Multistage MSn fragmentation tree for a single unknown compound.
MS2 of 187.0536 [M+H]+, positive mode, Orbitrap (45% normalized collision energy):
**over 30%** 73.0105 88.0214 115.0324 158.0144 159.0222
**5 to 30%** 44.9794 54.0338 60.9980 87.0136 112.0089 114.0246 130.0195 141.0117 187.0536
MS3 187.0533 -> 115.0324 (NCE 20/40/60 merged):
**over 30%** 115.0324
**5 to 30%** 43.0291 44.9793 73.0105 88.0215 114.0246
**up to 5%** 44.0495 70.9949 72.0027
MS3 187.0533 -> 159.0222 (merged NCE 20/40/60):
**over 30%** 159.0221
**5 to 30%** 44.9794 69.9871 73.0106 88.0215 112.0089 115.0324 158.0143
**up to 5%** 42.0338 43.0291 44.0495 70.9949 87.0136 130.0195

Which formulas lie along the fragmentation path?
C7H11N2O2S+ -(C3H4O2)-> C4H7N2S+
C7H11N2O2S+ -(C2H4)-> C5H7N2O2S+
FORMULA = C7H10N2O2S
SMILES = s1c(NCC)nc(C)c1C(=O)O
